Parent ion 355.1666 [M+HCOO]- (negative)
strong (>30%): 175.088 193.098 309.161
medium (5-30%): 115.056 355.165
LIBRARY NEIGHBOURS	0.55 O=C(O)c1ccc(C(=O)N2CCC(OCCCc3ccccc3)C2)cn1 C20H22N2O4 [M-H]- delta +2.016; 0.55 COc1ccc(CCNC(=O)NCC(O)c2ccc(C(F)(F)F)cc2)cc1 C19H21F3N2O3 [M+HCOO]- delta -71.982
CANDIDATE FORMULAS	C19H22N2O2 (+0.9 ppm), C16H23FN2O3 (-2.8 ppm), C16H26ClF3 (+2.8 ppm), C13H24F2N2O4 (-6.5 ppm), C17H21F3N2 (+8.7 ppm); 25 CHNOPSFCl formulas within 10 ppm
FORMULA	C19H22N2O2
PRECURSOR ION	C20H23N2O4-
FRAGMENTS	309.161 C19H21N2O2-, 193.098 C10H13N2O2-, 175.088 C10H11N2O-
RDBE	10
GROUPS	alcohol; urea; benzene ring
SMILES	O=C(NC(CO)Cc1ccccc1)NC1Cc2ccccc2C1
INSTRUMENT	Bruker timsTOF Pro 2
COLLISION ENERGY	20 eV
CCS	192.5
